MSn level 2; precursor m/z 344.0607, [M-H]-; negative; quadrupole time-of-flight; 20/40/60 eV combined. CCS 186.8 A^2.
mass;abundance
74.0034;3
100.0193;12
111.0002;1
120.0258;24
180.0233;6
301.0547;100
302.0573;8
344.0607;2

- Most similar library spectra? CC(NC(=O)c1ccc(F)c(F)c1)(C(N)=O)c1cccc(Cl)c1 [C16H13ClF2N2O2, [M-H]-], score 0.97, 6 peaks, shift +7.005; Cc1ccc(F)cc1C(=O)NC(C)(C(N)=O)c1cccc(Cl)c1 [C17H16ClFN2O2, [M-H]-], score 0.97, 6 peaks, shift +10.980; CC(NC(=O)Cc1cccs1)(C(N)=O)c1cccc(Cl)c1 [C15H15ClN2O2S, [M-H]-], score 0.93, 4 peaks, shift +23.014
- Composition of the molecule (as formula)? C17H13ClFN3O2
- Detected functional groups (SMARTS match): amide; nitrile; benzene ring; aryl fluoride; aryl chloride
- Proposed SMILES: c1cc(Cl)cc(C(C)(NC(=O)c2ccc(F)c(C#N)c2)C(N)=O)c1
